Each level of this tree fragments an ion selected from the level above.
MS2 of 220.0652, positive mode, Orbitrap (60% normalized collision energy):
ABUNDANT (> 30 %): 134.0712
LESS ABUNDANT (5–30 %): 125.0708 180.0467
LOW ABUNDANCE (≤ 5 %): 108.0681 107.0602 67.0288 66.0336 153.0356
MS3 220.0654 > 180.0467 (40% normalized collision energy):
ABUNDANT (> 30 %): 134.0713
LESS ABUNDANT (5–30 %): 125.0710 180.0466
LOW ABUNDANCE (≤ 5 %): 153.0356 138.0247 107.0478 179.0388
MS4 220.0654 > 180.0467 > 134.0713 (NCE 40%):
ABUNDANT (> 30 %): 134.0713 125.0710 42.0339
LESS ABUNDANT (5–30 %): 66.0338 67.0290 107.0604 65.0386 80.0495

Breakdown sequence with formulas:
C9H10N5S+ -(C2H2N)-> C7H8N4S+ -(NS)-> C7H8N3+
Adduct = [M+H]+
Formula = C9H9N5S
Smiles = C(C#N)Sc1nc2nc(C)cc(C)n2n1
